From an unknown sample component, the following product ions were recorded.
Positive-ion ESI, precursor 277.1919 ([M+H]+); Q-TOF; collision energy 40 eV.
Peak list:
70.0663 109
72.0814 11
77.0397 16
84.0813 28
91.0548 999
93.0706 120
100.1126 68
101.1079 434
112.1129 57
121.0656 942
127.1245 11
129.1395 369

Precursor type [M+H]+; M(neutral) = 277.1919 - 1.0073 = 276.1846 Da.
Even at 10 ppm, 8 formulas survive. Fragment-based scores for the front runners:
C9H24N8S +0.6 ppm, 34%
C16H24N2O2 +3.1 ppm, 96%
C11H25ClN6 +6.2 ppm, 31%
C9H21FN8O +8.6 ppm, 34%
The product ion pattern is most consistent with C16H24N2O2 (mass error +3.1 ppm, RDBE 6).
How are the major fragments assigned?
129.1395 C7H17N2+, loss of C9H8O2
121.0656 C8H9O+, loss of C8H16N2O
101.1079 C5H13N2+, loss of C11H12O2
93.0706 C7H9+, loss of C9H16N2O2
91.0548 C7H7+, loss of C9H18N2O2; benzyl/tropylium
For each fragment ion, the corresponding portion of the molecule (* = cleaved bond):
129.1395 *N(CCC)C1CCNC1
121.0656 *Cc1ccccc1OC
101.1079 *CN(*)C1CCNC1
93.0706 *Cc1ccccc1*
The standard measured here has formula C16H24N2O2 and structure CCCN(C(=O)Cc1ccccc1OC)C1CCNC1.
